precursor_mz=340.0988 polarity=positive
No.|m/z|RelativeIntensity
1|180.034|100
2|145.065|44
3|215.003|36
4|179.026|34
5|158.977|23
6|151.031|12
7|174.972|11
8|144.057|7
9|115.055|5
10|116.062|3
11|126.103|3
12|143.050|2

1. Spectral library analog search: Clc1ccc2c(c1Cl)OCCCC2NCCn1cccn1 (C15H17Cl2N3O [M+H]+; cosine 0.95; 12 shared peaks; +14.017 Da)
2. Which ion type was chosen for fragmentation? [M+H]+
3. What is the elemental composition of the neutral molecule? C16H19Cl2N3O
4. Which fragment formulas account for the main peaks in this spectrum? 215.003 C10H9Cl2O+, 179.026 C10H8ClO+, 145.065 C10H9O+
5. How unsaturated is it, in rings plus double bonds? 8
6. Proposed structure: Clc1c(Cl)ccc2c1OCCCC2NC(C)Cn1cccn1
7. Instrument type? Bruker timsTOF Pro 2
8. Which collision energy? 40 eV
9. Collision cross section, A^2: 173.2
